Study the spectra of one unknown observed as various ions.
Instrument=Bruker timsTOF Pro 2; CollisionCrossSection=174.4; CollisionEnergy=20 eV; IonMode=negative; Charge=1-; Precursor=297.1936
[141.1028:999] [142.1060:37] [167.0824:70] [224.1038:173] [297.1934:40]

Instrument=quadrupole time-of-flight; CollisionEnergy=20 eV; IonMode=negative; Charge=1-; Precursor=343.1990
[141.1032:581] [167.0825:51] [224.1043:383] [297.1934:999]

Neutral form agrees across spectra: 298.2009 from 297.1936 as [M-H]-, 298.2008 from 343.1990 as [M+HCOO]-.
{"formula": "C14H26N4O3", "fragments": "from the [M-H]- precursor, 224.1038 C10H14N3O3-; 167.0824 C8H11N2O2-; 141.1028 C7H13N2O-", "smiles": "CCN(CC)C(=O)CNC(=O)NCC(=O)NC1CCCC1"}
